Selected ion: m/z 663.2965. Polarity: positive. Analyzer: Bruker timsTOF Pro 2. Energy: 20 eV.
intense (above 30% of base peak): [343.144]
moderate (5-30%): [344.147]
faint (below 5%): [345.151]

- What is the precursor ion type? [2M+Na]+
- Neutral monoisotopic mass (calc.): 320.1536
- Formula: C17H21FN2O3
- Count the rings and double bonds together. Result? 8
